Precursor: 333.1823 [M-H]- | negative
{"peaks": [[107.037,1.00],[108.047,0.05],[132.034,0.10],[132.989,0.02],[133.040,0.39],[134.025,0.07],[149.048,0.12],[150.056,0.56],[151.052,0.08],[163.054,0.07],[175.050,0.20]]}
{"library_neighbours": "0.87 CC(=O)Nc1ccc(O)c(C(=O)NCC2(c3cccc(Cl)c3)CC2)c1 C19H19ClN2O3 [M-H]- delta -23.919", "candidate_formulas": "C18H26N2O4 (+1.0 ppm), C18H29ClF2O (+6.2 ppm), C8H25ClF2N10 (-7.3 ppm); 28 CHNOPSFCl formulas within 10 ppm", "formula": "C18H26N2O4", "smiles": "CC(=O)Nc1ccc(O)c(C(=O)NCC(C)(C)C2(O)CCCC2)c1", "instrument": "Bruker timsTOF Pro 2", "collision_energy": "60 eV", "ccs": "189.3"}
